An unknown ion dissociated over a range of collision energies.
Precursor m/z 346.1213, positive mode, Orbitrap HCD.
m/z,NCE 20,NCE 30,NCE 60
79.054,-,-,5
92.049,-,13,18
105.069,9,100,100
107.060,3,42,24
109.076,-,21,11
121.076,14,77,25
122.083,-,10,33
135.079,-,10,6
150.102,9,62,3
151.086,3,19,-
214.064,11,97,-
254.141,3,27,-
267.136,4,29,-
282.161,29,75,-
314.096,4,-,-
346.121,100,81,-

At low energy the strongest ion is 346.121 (C17H20N3O3S+), but at high energy 105.069 (C8H9+) outgrows it.
Question: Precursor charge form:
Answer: [M+H]+
Question: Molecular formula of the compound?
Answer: C17H19N3O3S
Question: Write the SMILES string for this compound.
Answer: C(C)(C(=O)Nc1ccc2c(c1)N(C)S(=O)(=O)N2C)c1ccccc1
